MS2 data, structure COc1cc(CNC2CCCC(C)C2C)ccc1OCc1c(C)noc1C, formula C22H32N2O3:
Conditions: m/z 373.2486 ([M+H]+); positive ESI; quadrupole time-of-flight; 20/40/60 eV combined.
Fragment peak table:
**tall** 137.060
**medium** 68.050 / 110.060 / 122.037 / 246.113
**short** 94.042 / 163.076
Ion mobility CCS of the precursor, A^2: 189.1
